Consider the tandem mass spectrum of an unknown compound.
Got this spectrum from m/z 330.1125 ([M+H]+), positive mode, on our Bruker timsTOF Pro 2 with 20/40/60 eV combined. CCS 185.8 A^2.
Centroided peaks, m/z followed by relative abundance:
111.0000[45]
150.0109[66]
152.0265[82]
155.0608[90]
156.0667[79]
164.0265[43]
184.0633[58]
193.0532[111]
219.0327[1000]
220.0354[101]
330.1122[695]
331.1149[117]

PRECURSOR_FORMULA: C16H17ClN5O+. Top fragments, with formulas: 219.0327 C11H8ClN2O+; 193.0532 C10H10ClN2+; 155.0608 C10H7N2+; 111.0000 C6H4Cl+. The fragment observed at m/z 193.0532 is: C10H10ClN2+. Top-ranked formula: C16H16ClN5O. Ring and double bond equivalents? 11. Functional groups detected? amide; benzene ring; pyrazole; aryl chloride. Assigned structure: Cc1nn(C)cc1NC(=O)c1cnn(-c2ccccc2Cl)c1C.
